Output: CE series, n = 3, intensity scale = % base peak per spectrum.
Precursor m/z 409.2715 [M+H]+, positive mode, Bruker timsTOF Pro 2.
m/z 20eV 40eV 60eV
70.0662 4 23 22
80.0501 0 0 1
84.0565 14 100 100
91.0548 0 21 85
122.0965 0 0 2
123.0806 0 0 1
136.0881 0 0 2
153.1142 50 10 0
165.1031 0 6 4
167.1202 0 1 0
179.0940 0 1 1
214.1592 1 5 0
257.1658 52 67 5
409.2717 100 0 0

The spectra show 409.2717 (C23H33N6O+) as the strongest signal at low energy, with 84.0565 (C3H6N3+) taking its place at high energy.
Interpreted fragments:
257.1658 C16H21N2O+, 153.1142 C7H13N4+, 91.0548 C7H7+, 84.0565 C3H6N3+, 70.0662 C4H8N+
Formula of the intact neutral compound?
C23H32N6O
Compound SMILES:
Cn1cnnc1C1CCCN1C(=O)NC1CCC2CN(Cc3ccccc3)CC2C1
